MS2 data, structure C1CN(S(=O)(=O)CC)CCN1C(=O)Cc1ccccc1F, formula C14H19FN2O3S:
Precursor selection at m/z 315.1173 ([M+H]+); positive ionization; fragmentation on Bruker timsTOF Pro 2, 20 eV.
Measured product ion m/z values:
109.045 21
179.086 100
181.083 6
315.118 21
CCS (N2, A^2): 164.8
